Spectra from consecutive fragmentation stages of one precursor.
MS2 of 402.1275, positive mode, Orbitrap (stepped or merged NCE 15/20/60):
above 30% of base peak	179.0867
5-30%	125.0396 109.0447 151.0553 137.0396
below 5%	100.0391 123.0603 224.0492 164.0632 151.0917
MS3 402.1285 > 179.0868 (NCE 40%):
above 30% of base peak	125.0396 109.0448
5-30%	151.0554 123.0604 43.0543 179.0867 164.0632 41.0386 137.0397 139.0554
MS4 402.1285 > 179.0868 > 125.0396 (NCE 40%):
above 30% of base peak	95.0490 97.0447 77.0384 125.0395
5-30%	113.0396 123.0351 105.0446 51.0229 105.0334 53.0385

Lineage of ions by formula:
C20H21FN3O3S+ -(C9H9N3O2S)-> C11H12FO+ -(C4H6)-> C7H6FO+
Question: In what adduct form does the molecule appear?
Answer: [M+H]+
Question: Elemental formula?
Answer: C20H20FN3O3S
Question: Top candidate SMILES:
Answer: CC1(C)CC(NC(=O)CCc2nc(-c3cccs3)no2)c2ccc(F)cc2O1
